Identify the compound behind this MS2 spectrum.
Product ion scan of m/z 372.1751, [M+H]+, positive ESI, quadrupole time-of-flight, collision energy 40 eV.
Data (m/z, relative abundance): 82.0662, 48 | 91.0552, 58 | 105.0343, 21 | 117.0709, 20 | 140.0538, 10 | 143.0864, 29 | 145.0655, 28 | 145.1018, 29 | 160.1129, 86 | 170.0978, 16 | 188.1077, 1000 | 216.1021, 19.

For [M+H]+ the neutral molecule weighs 372.1751 - 1.0073 = 371.1678.
Elemental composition C20H25N3O2S (+2.9 ppm, RDBE 10), picked from 69 formulas within 10 ppm.
Explained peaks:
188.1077 C12H14NO+, loss of C8H12N2OS
160.1129 C11H14N+, loss of C9H12N2O2S
91.0552 C7H7+, loss of C13H19N3O2S; benzyl/tropylium
82.0662 C5H8N+, loss of C15H18N2O2S
Annotated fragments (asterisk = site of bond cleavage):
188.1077 *C(c1ccccc1)N1CCCCC1=O
91.0552 *C(*)c1ccccc1
Annotated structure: N-[1-(4-methyl-1,3-thiazol-2-yl)propyl]-2-(2-oxopiperidin-1-yl)-2-phenylacetamide (C20H25N3O2S), CCC(NC(=O)C(c1ccccc1)N1CCCCC1=O)c1nc(C)cs1
